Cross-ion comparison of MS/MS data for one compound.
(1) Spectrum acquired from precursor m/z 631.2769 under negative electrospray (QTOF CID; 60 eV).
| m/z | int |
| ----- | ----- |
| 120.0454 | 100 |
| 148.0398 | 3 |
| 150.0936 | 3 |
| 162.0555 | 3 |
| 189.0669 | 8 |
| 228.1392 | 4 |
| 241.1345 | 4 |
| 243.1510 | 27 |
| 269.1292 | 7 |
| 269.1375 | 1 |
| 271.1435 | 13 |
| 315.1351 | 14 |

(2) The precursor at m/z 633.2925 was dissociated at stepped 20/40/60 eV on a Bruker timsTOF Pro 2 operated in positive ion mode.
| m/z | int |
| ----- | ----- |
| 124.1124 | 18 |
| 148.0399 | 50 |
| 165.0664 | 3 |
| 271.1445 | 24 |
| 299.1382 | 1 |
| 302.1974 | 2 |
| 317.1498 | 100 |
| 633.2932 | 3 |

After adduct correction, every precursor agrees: 316.1421 from 631.2769 as [2M-H]-, 316.1426 from 633.2925 as [2M+H]+.
Formula: C17H20N2O4
Fragments: from the [2M-H]- precursor, 315.1351 C17H19N2O4-, 271.1435 C16H19N2O2-, 243.1510 C15H19N2O-, 189.0669 C10H9N2O2-, 120.0454 C7H6NO-
Smiles: c1cc(C(=O)N2C(C(=O)O)CC3CCCCC32)ccc1C(N)=O
